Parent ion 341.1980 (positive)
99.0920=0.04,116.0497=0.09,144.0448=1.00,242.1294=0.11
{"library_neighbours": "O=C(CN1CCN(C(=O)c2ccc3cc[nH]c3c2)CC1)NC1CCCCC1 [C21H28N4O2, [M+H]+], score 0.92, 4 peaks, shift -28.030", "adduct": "[M+H]+", "neutral_mass": "340.1899", "candidate_formulas": "C19H24N4O2 (+2.3 ppm), C19H32OS2 (+3.7 ppm), C11H28N6O4S (+4.3 ppm), C11H29ClN8S (-5.1 ppm), C12H29FN6S2 (+8.3 ppm); 37 CHNOPSFCl formulas within 10 ppm", "formula": "C19H24N4O2", "fragments": "242.1294 C14H16N3O+, 144.0448 C9H6NO+, 116.0497 C8H6N+, 99.0920 C5H11N2+", "groups": "amide, tertiary amine, benzene ring, indole, piperazine", "smiles": "C1CC1NC(=O)CCN1CCN(C(=O)c2cccc3cc[nH]c23)CC1", "instrument": "Bruker timsTOF Pro 2", "collision_energy": "40 eV", "ccs": "191.3"}
